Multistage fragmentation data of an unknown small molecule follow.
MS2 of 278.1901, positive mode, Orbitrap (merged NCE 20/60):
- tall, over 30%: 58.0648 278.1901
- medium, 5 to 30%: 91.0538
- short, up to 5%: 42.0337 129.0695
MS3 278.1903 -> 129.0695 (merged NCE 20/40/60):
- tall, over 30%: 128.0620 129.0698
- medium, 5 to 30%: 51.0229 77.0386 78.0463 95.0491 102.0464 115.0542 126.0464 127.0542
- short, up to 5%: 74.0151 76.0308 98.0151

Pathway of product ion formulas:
C20H24N+ -(C10H15N)-> C10H9+
1. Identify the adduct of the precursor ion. [M]+
2. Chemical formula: C20H24N+
3. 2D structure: C[N+]1(C)CCC(=C(c2ccccc2)c2ccccc2)CC1
4. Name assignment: Diphemanil
